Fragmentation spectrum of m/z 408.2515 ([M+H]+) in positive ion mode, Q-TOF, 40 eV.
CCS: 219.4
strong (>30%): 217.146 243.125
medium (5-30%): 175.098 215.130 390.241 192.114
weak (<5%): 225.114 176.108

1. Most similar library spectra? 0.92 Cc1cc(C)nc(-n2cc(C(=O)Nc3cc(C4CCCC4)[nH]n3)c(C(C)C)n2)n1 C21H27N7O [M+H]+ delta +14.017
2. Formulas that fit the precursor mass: C19H30FN7O2 (-0.7 ppm), C21H42ClNS2 (-1.2 ppm), C24H32F3NO (+1.5 ppm), C22H29N7O (+2.1 ppm), C15H34N7O4P (+7.9 ppm); 45 CHNOPSFCl formulas within 10 ppm
3. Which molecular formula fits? C22H29N7O
4. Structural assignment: Cc1cc(C)nc(-n2cc(C(=O)Nc3cc(C4CCCCC4)[nH]n3)c(C(C)C)n2)n1
